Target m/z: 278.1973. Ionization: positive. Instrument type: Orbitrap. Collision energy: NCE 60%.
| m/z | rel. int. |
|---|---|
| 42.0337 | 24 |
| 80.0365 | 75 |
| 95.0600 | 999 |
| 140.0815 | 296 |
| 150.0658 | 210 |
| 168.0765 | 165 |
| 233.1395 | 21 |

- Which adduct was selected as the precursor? [M+H]+
- Formulas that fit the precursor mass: C14H31NS2 (+0.8 ppm), C14H23N5O (-0.9 ppm), C13H27NO5 (+4.0 ppm); 4 CHNOPSFCl formulas within 5 ppm
- Which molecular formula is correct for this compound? C14H23N5O
- Formula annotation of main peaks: 150.0658 C7H8N3O+; 95.0600 C5H7N2+; 80.0365 C4H4N2+
- What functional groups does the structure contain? amide, tertiary amine, piperidine
- SMILES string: CN(C)c1cnc(C(=O)N2CCCC(N(C)C)C2)cn1
- What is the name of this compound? 5-[3-(dimethylamino)piperidine-1-carbonyl]-N,N-dimethylpyrazin-2-amine
